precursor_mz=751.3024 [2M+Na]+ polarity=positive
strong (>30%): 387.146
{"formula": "C17H24N4O3S", "fragments": "387.146 C17H24N4NaO3S+", "instrument": "Bruker timsTOF Pro 2", "collision_energy": "60 eV", "ccs": "262.6"}
